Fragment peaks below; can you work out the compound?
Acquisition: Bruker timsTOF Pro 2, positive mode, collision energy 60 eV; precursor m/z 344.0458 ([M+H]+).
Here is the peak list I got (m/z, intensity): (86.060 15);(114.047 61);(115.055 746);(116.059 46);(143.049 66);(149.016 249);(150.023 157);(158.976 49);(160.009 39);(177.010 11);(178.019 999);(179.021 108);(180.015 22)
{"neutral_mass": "343.0378", "precursor_ion": "C15H16Cl2NO4+", "fragments": "150.023 C9H7Cl+, 149.016 C9H6Cl+, 143.049 C10H7O+, 115.055 C9H7+, 114.047 C9H6+", "formula": "C15H15Cl2NO4", "rdbe": "8", "groups": "carboxylic acid, amide, benzene ring, morpholine, aryl chloride", "smiles": "O=C(O)C1CN(C(=O)C2CC2c2ccc(Cl)cc2Cl)CCO1"}
